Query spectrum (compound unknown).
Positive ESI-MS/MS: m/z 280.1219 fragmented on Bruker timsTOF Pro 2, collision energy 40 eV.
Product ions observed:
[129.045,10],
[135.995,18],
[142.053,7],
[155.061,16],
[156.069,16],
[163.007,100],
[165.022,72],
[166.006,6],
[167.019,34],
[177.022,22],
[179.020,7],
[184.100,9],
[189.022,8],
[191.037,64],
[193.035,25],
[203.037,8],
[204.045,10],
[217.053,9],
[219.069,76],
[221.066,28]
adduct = [M+H]+
formula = C14H18ClN3O
smiles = N#Cc1ccc(N2CCC(NCCO)CC2)cc1Cl
